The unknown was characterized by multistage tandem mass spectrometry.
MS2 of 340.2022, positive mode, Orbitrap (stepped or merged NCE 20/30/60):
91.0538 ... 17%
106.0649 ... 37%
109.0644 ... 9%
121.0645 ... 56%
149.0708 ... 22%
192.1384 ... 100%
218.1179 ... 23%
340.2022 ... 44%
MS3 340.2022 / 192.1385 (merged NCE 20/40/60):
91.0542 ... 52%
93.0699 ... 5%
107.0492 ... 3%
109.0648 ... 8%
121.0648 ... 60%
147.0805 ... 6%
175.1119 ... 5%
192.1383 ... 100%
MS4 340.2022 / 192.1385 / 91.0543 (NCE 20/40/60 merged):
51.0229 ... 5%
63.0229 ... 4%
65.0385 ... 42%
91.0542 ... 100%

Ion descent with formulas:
C20H26N3O2+, minus C8H8N2O gives C12H18NO+, minus C5H11NO gives C7H7+
Precursor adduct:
[M+H]+
Elemental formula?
C20H25N3O2
Elucidated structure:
COc1ccccc1CC1CCCN1C(=O)NCCc1cccnc1
